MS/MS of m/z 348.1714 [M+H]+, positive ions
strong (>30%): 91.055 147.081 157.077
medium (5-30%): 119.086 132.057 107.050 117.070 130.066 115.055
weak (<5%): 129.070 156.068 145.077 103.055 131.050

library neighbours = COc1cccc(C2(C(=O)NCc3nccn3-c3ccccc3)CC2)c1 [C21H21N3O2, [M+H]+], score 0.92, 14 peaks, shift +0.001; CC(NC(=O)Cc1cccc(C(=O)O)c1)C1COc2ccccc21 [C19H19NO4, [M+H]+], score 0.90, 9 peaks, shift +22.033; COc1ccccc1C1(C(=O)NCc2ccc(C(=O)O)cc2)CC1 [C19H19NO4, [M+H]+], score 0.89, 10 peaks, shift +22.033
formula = C21H21N3O2
fragments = 157.077 C10H9N2+; 147.081 C10H11O+; 91.055 C7H7+
smiles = COc1ccccc1C1(C(=O)NCc2nccn2-c2ccccc2)CC1
name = 1-(2-methoxyphenyl)-N-[(1-phenyl-1H-imidazol-2-yl)methyl]cyclopropane-1-carboxamide
instrument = Bruker timsTOF Pro 2
collision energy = 40 eV
ccs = 183.7
